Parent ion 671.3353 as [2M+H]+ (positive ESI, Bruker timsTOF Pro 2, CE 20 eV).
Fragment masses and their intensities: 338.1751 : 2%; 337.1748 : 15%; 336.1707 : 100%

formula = C20H21N3O2
